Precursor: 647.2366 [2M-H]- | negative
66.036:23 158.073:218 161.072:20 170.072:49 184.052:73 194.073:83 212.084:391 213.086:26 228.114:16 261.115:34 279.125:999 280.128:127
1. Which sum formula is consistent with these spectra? C17H16N4O3
2. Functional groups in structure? carboxylic acid, amide, benzene ring, pyrazole
3. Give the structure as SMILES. O=C(CCn1cccc1)Nc1cccc(-n2ccc(C(=O)O)n2)c1
4. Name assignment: 1-{3-[3-(1H-pyrrol-1-yl)propanamido]phenyl}-1H-pyrazole-3-carboxylic acid
5. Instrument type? Bruker timsTOF Pro 2
6. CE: 60 eV
7. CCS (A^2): 255.8
